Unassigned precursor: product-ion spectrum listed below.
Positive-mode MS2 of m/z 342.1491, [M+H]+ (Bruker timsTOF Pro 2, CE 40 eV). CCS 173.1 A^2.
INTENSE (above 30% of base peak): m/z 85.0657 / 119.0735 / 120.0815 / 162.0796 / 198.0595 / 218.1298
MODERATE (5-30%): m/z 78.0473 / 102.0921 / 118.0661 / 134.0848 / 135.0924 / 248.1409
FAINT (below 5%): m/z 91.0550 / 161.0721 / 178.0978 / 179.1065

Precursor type [M+H]+; M(neutral) = 342.1491 - 1.0073 = 341.1418 Da.
Of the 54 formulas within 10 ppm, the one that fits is C15H23N3O4S (+2.6 ppm, RDBE 6).
Assigned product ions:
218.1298 C12H16N3O+, loss of C3H8O3S
198.0595 C9H12NO2S+, loss of C6H12N2O2
120.0815 C8H10N+, loss of C7H14N2O4S
119.0735 C8H9N+, loss of C7H15N2O4S
85.0657 C5H9O+, loss of C10H15N3O3S
Formula C15H23N3O4S - structure CN(c1cccc(CNC(=O)NC2(C)CCOC2)c1)S(C)(=O)=O.
